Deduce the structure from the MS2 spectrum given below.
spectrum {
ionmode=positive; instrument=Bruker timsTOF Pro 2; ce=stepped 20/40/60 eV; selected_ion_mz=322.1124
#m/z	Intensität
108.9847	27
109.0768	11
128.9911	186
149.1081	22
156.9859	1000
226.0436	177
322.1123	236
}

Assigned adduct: [M+H]+. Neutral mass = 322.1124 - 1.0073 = 321.1051 Da.
A 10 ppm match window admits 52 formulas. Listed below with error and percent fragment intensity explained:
C12H18F2N3O3P -0.8 ppm, 100%
C13H18ClF2N3O2 -1.4 ppm, 100%
C16H17ClFN3O +2.2 ppm, 100%
C14H16FN5OS -2.6 ppm, 100%
Both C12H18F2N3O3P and C16H17ClFN3O rationalize the MS/MS pattern to the same extent, and the correct formula is C16H17ClFN3O (+2.2 ppm, RDBE 9).
Fragments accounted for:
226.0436 C11H10ClFNO+, loss of C5H8N2
156.9859 C7H3ClFO+, loss of C9H15N3
128.9911 C6H3ClF+, loss of C10H15N3O
Interpreted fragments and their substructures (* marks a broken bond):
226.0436 *C1CCCN1C(=O)c1ccc(F)cc1Cl
156.9859 *C(=O)c1ccc(F)cc1Cl
128.9911 *c1ccc(F)cc1Cl
The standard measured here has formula C16H17ClFN3O and structure Cc1n[nH]c(C)c1C1CCCN1C(=O)c1ccc(F)cc1Cl.
